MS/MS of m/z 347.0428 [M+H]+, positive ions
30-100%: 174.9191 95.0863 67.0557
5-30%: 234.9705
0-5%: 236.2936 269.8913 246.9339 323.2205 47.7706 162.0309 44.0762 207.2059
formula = C13H19BrN2O2S
fragments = 95.0863 C7H11+; 67.0557 C5H7+
rdbe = 5
smiles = c1cc(Br)sc1CNC(=O)NC1CCOC(C)(C)C1
name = 3-[(5-bromothiophen-2-yl)methyl]-1-(2,2-dimethyloxan-4-yl)urea
instrument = Bruker timsTOF Pro 2
collision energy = 20/40/60 eV combined
ccs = 236.1
